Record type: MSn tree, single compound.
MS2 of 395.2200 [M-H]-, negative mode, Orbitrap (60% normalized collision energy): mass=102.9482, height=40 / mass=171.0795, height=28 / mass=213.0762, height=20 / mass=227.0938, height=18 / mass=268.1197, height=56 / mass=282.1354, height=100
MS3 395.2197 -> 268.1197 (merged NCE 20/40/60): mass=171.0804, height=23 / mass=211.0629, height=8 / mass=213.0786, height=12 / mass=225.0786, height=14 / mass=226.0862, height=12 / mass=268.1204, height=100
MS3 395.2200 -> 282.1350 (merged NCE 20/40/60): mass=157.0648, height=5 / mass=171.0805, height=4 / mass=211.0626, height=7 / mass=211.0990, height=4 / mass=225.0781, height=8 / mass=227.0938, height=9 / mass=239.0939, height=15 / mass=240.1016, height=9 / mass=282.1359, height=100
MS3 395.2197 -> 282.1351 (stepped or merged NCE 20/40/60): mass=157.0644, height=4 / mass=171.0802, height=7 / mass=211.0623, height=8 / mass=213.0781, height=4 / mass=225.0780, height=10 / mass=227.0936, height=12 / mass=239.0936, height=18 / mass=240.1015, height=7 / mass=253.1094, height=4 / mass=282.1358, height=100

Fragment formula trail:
C21H27N6O2- -(C7H13NO)-> C14H14N5O-
C21H27N6O2- -(C6H11NO)-> C15H16N5O-
C21H27N6O2- -(C6H11NO)-> C15H16N5O-
Predicted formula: C21H28N6O2
Canonical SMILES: CNc1ncnc2cc(C(=O)N3CCN(CC(=O)N4CCCCC4)CC3)ccc12
